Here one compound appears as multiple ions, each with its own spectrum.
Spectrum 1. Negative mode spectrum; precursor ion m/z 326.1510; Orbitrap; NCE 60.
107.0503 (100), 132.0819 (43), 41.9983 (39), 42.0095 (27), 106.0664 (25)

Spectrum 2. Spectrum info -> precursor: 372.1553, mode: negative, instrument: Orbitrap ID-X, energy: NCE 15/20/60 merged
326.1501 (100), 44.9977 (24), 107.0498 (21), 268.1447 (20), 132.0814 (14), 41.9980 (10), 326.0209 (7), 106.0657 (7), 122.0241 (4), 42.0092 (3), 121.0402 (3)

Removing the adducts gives 327.1583 from 326.1510 as [M-H]-; 327.1571 from 372.1553 as [M+HCOO]-.
Question: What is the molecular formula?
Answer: C18H21N3O3
Question: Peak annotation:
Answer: from the [M-H]- precursor, 132.0819 C9H10N-, 107.0503 C7H7O-, 106.0664 C7H8N-, 41.9983 CNO-
Question: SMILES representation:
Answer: Cc1ccc(OCC(=O)NCCCNC(=O)c2cccnc2)cc1
Question: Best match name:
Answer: N-[3-(2-p-Tolyloxy-acetylamino)-propyl]-nicotinamide
